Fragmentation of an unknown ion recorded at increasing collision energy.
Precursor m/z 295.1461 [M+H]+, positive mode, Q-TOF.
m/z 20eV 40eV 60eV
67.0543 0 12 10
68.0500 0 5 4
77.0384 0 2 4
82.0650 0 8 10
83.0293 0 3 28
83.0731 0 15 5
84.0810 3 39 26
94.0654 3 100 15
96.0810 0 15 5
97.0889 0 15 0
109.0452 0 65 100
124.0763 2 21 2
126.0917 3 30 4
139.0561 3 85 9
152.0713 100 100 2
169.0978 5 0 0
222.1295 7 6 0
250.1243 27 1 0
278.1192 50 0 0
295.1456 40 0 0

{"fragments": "278.1192 C15H17FNO3+, 250.1243 C14H17FNO2+, 139.0561 C8H8FO+, 126.0917 C7H12NO+, 109.0452 C7H6F+, 97.0889 C6H11N+, 96.0810 C6H10N+, 94.0654 C6H8N+", "formula": "C15H19FN2O3", "smiles": "C(Oc1cc(F)ccc1C)C(=O)N1CCCC(C(N)=O)C1"}
